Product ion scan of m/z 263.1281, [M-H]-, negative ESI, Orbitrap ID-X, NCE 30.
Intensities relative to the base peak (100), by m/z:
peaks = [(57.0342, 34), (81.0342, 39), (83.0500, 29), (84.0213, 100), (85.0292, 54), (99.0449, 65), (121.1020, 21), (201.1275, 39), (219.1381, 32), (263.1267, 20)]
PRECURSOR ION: C15H19O4-
FRAGMENTS: 219.1381 C14H19O2-; 201.1275 C14H17O-; 57.0342 C3H5O-
FORMULA: C15H20O4
RDBE: 6
NP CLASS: Terpenoids / Sesquiterpenoids / Germacrane sesquiterpenoids
SMILES: C1C(CO)=CCCC(C)=CC2OC(=O)C(=C)C2C1O
NAME: (6Z,10E)-4-hydroxy-6-(hydroxymethyl)-10-methyl-3-methylidene-3a,4,5,8,9,11a-hexahydrocyclodeca[b]furan-2-one
